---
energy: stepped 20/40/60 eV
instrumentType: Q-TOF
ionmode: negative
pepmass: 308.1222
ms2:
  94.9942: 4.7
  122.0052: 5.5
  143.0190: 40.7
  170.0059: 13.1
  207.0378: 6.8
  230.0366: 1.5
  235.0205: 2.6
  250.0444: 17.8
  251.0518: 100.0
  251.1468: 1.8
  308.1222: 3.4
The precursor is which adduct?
[M-H]-
Monoisotopic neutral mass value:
309.1289
Deduce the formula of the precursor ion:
C15H16F2N3O2-
Formula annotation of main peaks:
251.0518 C11H7F2N3O2-; 250.0444 C11H6F2N3O2-; 207.0378 C10H5F2N2O-; 170.0059 C7H2F2NO2-; 143.0190 C6H3F2NO-; 122.0052 C6HFNO-
What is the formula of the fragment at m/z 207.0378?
C10H5F2N2O-
If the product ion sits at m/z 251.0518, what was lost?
C4H9
Elemental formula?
C15H17F2N3O2
Rings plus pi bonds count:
8
Can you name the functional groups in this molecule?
amide, benzene ring, pyrazole, aryl fluoride
Assigned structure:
Cn1cc(C(=O)Nc2cc(F)c(OC(C)(C)C)c(F)c2)cn1
